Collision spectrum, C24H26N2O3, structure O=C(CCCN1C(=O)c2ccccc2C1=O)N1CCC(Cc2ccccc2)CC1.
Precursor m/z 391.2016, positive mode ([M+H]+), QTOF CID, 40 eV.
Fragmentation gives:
Peak m/z,I(rel) (%)
130.029,3
148.040,12
160.040,38
172.076,3
176.144,100
188.071,51
216.066,18
244.170,13
Collision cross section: 200.9
